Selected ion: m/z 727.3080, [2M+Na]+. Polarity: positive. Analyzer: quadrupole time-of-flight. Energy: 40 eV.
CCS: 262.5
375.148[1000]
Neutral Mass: 352.1587
Formula: C21H21FN2O2
